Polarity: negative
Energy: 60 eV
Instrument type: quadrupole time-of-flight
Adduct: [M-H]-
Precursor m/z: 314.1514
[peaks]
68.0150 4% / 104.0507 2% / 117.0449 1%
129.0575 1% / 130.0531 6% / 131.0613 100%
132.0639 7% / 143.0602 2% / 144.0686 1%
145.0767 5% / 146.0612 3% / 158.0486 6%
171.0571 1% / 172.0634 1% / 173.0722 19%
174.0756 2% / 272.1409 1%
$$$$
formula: C17H21N3O3
groups: amide, primary amine, benzene ring
smiles: Cc1ccc(NC(=O)C(N)C2CCOCC2)cc1-c1ncco1
